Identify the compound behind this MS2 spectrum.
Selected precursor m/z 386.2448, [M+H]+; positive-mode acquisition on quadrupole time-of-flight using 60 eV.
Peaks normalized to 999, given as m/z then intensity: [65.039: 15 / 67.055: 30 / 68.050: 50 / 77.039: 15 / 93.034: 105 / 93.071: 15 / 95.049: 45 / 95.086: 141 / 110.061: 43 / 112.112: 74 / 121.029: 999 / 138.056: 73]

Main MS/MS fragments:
138.056 C7H8NO2+, 121.029 C7H5O2+, 112.112 C7H14N+, 95.086 C7H11+, 93.034 C6H5O+
Chemical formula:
C22H31N3O3
SMILES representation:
Cc1noc(C)c1COc1ccc(C(=O)NCC2(N(C)C)CCCCC2)cc1
